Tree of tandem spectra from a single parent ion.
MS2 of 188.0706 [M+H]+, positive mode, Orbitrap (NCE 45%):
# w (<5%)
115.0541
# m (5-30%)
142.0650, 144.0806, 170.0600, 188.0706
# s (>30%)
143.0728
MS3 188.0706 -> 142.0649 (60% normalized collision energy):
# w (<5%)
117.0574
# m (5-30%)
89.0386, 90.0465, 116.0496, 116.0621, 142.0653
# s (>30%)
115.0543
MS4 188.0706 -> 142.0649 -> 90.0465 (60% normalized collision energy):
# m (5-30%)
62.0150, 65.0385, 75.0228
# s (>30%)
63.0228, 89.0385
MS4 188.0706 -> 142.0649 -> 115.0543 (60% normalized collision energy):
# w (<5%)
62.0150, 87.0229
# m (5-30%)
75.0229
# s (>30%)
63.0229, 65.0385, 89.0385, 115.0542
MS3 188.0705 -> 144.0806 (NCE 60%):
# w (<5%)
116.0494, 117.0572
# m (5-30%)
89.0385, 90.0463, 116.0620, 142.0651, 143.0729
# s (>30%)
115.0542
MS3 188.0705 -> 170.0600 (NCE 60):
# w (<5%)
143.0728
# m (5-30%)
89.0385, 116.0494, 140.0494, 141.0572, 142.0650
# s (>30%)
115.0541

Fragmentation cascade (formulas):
C11H10NO2+ -(CH2O2)-> C10H8N+ -(CHN)-> C9H7+
C11H10NO2+ -(CO2)-> C10H10N+
C11H10NO2+ -(H2O)-> C11H8NO+
formula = C11H9NO2
name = 2-(isoquinolin-4-yl)acetic acid
smiles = O=C(O)Cc1cncc2ccccc12
